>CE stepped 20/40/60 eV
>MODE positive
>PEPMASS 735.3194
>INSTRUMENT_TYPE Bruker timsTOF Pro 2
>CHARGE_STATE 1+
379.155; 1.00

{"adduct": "[2M+Na]+", "formula": "C19H21FN4O2", "rdbe": "11"}
